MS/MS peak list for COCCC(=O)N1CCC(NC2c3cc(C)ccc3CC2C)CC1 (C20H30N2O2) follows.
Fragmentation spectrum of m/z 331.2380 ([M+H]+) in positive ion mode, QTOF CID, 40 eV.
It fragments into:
small peaks, up to 5%:
170.1181 [C9H16NO2+] 117.0704 [C9H9+] 138.0921 [C8H12NO+] 143.0859 [C11H11+]
mid-size peaks, 5 to 30%:
84.0809 [C5H10N+] 187.1452 [C9H19N2O2+] 105.0703 [C8H9+] 130.0782 [C10H10+] 155.1190 [C8H15N2O+]
big peaks, over 30%:
145.1017 [C11H13+]
